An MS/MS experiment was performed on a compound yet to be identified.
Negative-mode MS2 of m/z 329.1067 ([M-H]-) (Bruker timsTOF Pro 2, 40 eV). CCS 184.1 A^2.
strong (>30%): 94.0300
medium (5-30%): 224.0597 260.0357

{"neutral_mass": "330.1135", "precursor_ion": "C18H18ClN2O2-", "formula": "C18H19ClN2O2", "smiles": "C(=O)(NC(c1cccc(Cl)c1)C1CCCC1)c1cccc(=O)[nH]1"}
